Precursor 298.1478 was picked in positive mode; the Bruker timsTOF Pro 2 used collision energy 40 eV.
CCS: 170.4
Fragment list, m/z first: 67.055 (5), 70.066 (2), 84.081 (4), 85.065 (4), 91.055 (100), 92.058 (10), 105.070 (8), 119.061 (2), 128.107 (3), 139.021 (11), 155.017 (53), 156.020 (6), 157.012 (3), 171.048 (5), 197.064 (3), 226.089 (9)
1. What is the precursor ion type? [M+H]+
2. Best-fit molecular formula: C15H23NO3S
3. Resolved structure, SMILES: Cc1ccc(S(=O)(=O)CC(C)NC2CCOCC2)cc1
